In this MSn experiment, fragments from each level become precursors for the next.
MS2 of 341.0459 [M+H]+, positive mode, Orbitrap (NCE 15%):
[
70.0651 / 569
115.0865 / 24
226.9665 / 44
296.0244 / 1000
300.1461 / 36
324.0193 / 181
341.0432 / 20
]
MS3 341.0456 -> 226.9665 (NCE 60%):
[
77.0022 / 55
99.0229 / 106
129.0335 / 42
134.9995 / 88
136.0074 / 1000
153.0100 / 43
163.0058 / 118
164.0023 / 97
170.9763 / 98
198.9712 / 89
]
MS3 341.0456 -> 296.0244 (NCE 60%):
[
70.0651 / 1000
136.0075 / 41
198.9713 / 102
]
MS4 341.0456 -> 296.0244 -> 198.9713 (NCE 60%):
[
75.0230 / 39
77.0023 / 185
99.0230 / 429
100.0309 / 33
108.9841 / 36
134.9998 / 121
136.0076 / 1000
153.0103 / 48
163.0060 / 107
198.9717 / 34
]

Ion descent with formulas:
C15H15Cl2N2O3+ -(C5H10N2O)-> C10H5Cl2O2+
C15H15Cl2N2O3+ -(CH3NO)-> C14H12Cl2NO2+ -(C5H7NO)-> C9H5Cl2O+
{"formula": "C15H14Cl2N2O3", "smiles": "NC(=O)C1CCCN1C(=O)Cc1coc2c(Cl)c(Cl)ccc12"}
